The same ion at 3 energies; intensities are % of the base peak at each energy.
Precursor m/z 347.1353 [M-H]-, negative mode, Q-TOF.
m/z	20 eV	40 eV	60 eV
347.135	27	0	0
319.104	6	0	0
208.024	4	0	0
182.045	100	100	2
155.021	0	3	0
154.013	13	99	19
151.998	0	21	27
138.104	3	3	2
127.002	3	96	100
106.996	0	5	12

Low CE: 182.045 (C9H9FNS-) most intense. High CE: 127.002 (C6H4FS-) most intense.
FORMULA: C17H21FN4OS
SMILES: Cc1[nH]ncc1CCCNC(=O)NC1CCSc2c(F)cccc21
